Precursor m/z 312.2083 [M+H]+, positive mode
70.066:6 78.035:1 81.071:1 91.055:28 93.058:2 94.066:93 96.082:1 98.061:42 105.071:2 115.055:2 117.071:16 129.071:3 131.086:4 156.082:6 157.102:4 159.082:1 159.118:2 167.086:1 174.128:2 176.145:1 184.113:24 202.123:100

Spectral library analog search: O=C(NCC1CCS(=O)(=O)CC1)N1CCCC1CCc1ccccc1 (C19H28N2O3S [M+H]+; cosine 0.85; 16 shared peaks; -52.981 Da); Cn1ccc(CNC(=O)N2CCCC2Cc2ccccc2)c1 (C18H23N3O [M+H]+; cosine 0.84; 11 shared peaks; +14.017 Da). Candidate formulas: C17H30NO2P (-1.3 ppm), C19H25N3O (+4.1 ppm), C14H31FNO3P (-4.9 ppm), C9H23F2N9O (+5.3 ppm); 14 CHNOPSFCl formulas within 10 ppm. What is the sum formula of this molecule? C19H25N3O. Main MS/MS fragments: 202.123 C13H16NO+, 98.061 C5H8NO+, 94.066 C6H8N+. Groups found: urea; benzene ring; pyrrolidine. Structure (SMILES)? Cn1cccc1CNC(=O)N1CCCC1CCc1ccccc1. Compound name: N-[(1-methyl-1H-pyrrol-2-yl)methyl]-2-(2-phenylethyl)pyrrolidine-1-carboxamide. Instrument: Bruker timsTOF Pro 2. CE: 40 eV.
